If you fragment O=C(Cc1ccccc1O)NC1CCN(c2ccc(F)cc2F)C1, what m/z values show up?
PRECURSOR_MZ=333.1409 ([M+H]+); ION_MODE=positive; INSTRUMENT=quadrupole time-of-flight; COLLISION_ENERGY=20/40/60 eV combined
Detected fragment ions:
77.0388: 22 [C6H5+]; 79.0544: 13 [C6H7+]; 107.0496: 100 [C7H7O+]; 113.0201: 4 [C6H3F2+]; 140.0313: 38 [C7H4F2N+]; 142.0468: 10 [C7H6F2N+]
154.0465: 4 [C8H6F2N+]; 180.0629: 5 [C10H8F2N+]; 182.0785: 87 [C10H10F2N+]; 199.1052: 48 [C10H13F2N2+]; 315.1308: 9 [C18H17F2N2O+]; 333.1419: 91 [C18H19F2N2O2+]
